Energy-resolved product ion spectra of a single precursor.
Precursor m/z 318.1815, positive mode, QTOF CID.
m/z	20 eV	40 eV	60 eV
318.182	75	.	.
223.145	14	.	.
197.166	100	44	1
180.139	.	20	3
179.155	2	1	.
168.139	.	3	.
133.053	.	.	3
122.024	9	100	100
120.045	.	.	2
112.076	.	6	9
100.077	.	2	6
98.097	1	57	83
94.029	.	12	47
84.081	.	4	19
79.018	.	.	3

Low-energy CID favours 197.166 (C11H21N2O+), whereas high-energy CID favours 122.024 (C6H4NO2+).
Q: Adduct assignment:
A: [M+H]+
Q: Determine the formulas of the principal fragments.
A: 223.145 C12H19N2O2+; 197.166 C11H21N2O+; 180.139 C11H18NO+; 122.024 C6H4NO2+; 98.097 C6H12N+; 94.029 C5H4NO+; 84.081 C5H10N+
Q: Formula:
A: C17H23N3O3
Q: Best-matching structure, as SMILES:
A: O=C1CCCCN1CC1CCN(C(=O)c2ccc(O)nc2)CC1
